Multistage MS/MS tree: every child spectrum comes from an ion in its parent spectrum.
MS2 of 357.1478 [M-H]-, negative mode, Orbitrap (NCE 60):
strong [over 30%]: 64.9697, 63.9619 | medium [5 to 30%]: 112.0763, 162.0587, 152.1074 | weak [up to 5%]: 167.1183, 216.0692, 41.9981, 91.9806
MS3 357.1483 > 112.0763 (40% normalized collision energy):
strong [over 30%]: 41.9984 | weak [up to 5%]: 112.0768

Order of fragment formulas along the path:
C16H25N2O5S- -(C10H15NO4S)-> C6H10NO-
Molecular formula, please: C16H26N2O5S
Suggested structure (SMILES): CCC1C(C(=O)O)CCN1S(=O)(=O)C1CN(C(=O)C2CCCC2)C1
